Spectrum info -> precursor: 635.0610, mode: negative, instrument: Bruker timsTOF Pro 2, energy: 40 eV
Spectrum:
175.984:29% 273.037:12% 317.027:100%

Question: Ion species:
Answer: [2M-H]-
Question: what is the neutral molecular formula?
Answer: C11H14N2O5S2
Question: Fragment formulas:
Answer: 317.027 C11H13N2O5S2-, 273.037 C10H13N2O3S2-, 175.984 C5H6NO2S2-
Question: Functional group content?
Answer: carboxylic acid; amide; sulfonamide; pyrrolidine; thiophene
Question: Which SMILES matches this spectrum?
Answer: O=S(=O)(NC)c1csc(C(=O)N2CCC(C(=O)O)C2)c1
Question: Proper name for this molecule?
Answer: 1-[4-(methylsulfamoyl)thiophene-2-carbonyl]pyrrolidine-3-carboxylic acid
